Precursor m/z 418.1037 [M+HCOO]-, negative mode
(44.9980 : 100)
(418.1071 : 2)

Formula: C17H25BrFNO2
Groups: alcohol; secondary amine; benzene ring; aryl fluoride; aryl bromide
Smiles: OCC(CNCC(O)c1ccc(F)c(Br)c1)CC1CCCC1
Instrument: Orbitrap ID-X
Collision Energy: NCE 15%
